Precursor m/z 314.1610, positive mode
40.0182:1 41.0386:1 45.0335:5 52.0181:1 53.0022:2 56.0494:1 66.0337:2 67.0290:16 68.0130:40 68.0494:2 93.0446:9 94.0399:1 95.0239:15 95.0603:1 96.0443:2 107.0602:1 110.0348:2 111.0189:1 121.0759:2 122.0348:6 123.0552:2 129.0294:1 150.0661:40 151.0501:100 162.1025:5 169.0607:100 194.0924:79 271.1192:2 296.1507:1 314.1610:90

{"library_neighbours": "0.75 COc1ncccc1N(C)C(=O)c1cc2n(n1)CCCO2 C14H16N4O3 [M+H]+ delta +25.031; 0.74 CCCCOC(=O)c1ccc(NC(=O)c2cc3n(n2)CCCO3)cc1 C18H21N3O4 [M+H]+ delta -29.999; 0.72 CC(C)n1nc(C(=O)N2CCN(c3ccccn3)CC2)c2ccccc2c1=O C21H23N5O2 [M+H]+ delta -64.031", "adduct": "[M+H]+", "candidate_formulas": "C16H19N5O2 (-0.5 ppm), C11H19F4N5O (+3.7 ppm), C13H25F2NO3S (+4.5 ppm); 13 CHNOPSFCl formulas within 5 ppm", "formula": "C16H19N5O2", "groups": "amide; pyridine; piperazine; pyrazole", "smiles": "O=C(c1cc2n(n1)CCCO2)N1CCN(c2ccccn2)CC1", "instrument": "Orbitrap ID-X, MSn scans merged into one pseudo-MS2", "collision_energy": "merged NCE 20/30/40/60"}
